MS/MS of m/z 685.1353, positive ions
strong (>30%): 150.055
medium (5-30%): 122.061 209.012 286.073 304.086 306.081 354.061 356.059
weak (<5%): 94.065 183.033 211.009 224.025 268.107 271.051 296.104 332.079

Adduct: [2M+Na]+
Formula: C16H14ClN3O3
Fragments: 209.012 C9H6ClN2O2+, 122.061 C7H8NO+
Smiles: COc1c(Cl)cccc1-c1noc(-c2noc3c2CCCC3)n1
Instrument: Bruker timsTOF Pro 2
Collision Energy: 60 eV
Ccs: 242.7
